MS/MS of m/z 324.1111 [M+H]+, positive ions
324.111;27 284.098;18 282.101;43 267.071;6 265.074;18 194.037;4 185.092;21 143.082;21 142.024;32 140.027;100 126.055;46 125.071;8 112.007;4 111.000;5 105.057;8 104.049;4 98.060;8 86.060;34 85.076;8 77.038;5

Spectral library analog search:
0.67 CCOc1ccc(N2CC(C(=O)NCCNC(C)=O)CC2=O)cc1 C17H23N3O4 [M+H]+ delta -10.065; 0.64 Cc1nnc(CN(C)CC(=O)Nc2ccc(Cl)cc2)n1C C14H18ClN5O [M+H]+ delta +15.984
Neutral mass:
323.1037
Which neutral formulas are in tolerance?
C15H18ClN3O3 (+0.5 ppm), C11H22ClF3NO2P (+2.9 ppm), C13H14F5N3O (-5.8 ppm), C15H21Cl2F2N (+5.9 ppm), C11H22N3O4PS (-9.4 ppm); 54 CHNOPSFCl formulas within 10 ppm
Which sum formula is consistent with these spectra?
C15H18ClN3O3
What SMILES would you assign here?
CC(=O)NCCNC(=O)C1CC(=O)N(c2cccc(Cl)c2)C1
What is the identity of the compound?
N-(2-{[1-(3-chlorophenyl)-5-oxopyrrolidin-3-yl]formamido}ethyl)acetamide
Which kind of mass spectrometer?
Bruker timsTOF Pro 2
Energy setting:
stepped 20/40/60 eV
Collision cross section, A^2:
168.4
